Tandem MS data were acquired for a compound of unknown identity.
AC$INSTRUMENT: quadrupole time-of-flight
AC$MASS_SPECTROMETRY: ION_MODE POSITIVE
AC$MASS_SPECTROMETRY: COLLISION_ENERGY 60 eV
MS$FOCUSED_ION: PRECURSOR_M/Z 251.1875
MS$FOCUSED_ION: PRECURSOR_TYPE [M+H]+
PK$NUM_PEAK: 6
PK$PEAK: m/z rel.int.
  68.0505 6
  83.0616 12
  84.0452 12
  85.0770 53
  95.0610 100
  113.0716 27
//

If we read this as [M+H]+, the neutral should be 251.1875 - 1.0073 = 250.1802 Da.
The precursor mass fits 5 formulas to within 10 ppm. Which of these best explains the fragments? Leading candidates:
C10H23FN4O2 -1.1 ppm, 73%
C11H27N2O2P -3.2 ppm, 25%
C13H22N4O +3.4 ppm, 100%
C12H26O5 +8.8 ppm, 0%
Given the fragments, C13H22N4O is the most plausible formula (+3.4 ppm; RDBE 5).
How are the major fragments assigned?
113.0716 C5H9N2O+, loss of C8H14N2
95.0610 C5H7N2+, loss of C8H16N2O
85.0770 C4H9N2+, loss of C9H14N2O
84.0452 C4H6NO+, loss of C9H17N3
83.0616 C4H7N2+, loss of C9H16N2O
68.0505 C4H6N+, loss of C9H17N3O
Substructure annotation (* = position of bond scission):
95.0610 *Cc1ccnn1C
83.0616 *c1ccnn1C
Candidate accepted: CC(C)CC1C(=O)NCCN1Cc1ccnn1C, C13H22N4O.
